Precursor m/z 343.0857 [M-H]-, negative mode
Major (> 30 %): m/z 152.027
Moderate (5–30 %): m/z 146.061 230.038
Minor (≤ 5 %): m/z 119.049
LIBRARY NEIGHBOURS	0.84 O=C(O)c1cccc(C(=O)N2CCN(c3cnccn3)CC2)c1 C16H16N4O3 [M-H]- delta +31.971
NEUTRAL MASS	344.0928
FORMULA	C18H17ClN2O3
PRECURSOR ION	C18H16ClN2O3-
FRAGMENTS	152.027 C8H7ClN-; 146.061 C9H8NO-
SMILES	N1(c2cccc(Cl)c2)CCN(C(=O)c2cccc(C(=O)O)c2)CC1
INSTRUMENT	Bruker timsTOF Pro 2
COLLISION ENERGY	40 eV
CCS	193.1
